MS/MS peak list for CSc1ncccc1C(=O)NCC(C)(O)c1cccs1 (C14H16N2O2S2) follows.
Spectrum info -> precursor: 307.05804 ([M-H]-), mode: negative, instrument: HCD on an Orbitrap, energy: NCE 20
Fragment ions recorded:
S, 30-100%: 133.03996	175.05031	223.05354
M, 5-30%: 46.99553	82.99544	307.05689
W, 0-5%: 98.02413
